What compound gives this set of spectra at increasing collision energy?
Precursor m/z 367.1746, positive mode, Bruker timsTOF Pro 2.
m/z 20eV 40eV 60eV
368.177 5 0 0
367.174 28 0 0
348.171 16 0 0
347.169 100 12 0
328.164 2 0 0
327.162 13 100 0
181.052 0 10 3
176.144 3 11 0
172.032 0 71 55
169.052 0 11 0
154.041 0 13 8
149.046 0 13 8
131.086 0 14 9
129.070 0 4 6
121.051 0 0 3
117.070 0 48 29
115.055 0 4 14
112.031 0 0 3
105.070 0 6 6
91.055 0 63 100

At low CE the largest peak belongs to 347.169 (C18H21F2N4O+); by high CE, 91.055 (C7H7+) is largest.
1. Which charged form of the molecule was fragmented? [M+H]+
2. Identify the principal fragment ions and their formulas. 347.169 C18H21F2N4O+; 327.162 C18H20FN4O+; 176.144 C12H18N+; 172.032 C6H4F2N3O+; 169.052 C6H6FN4O+; 154.041 C6H5FN3O+; 149.046 C6H5N4O+; 131.086 C10H11+
3. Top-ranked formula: C18H21F3N4O
4. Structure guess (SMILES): Cn1cc(NC(=O)N2CCC(Cc3ccccc3)CC2)c(C(F)(F)F)n1
